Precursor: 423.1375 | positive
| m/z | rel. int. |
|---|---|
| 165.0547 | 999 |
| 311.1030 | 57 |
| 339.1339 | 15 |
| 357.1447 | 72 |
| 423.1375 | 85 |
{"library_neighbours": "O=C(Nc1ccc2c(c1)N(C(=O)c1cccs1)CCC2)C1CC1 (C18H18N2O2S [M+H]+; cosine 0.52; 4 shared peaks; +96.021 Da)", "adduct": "[M+H]+", "candidate_formulas": "C23H22N2O4S (+0.5 ppm), C15H32ClO7PS (+1.7 ppm), C24H15FN6O (+2.6 ppm); 112 CHNOPSFCl formulas within 5 ppm", "formula": "C23H22N2O4S", "fragments": "311.1030 C17H15N2O4+, 165.0547 C9H9O3+", "smiles": "COc1cccc(C(=O)Nc2ccc3c(c2)N(C(=O)c2cccs2)CCC3)c1OC", "instrument": "Orbitrap ID-X", "collision_energy": "NCE 20%"}
